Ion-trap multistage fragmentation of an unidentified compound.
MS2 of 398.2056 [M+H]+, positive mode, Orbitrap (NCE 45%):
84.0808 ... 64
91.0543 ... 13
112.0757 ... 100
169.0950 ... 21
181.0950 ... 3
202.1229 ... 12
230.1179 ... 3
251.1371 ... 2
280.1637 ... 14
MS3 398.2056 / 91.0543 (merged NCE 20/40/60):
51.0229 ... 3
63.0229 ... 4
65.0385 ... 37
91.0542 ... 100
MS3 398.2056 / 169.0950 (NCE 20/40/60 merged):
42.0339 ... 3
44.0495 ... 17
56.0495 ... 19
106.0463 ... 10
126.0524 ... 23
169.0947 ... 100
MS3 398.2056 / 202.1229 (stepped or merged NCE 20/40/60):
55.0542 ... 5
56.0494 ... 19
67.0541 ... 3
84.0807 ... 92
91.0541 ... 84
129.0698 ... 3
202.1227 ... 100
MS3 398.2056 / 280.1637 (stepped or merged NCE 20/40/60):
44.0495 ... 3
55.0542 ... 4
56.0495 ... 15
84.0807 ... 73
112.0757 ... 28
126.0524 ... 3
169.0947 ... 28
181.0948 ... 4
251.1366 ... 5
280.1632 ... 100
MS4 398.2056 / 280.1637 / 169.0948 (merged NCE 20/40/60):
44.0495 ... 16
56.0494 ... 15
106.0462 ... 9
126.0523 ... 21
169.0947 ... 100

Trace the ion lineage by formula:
C20H27F3N3O2+, minus C13H20F3N3O2 gives C7H7+
C20H27F3N3O2+, minus C14H15NO2 gives C6H12F3N2+
C20H27F3N3O2+, minus C7H11F3N2O gives C13H16NO+
C20H27F3N3O2+, minus C8H6O gives C12H21F3N3O+, minus C6H9NO gives C6H12F3N2+
Deduce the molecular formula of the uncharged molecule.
C20H26F3N3O2
Report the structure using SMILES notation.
O=C(Cc1ccccc1)N1CCCC(C(=O)N2CCN(CC(F)(F)F)CC2)C1
